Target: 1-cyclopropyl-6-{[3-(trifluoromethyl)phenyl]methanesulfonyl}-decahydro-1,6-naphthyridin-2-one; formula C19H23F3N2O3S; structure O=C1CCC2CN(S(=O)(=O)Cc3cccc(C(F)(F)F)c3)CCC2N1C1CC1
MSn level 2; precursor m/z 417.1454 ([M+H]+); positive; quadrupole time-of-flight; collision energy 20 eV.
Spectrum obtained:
tall [> 30 %]: m/z 214.0845, 417.1462 [C19H24F3N2O3S+]
medium [5–30 %]: m/z 159.0421 [C8H6F3+], 353.1840
short [≤ 5 %]: m/z 152.1081
CCS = 191.2
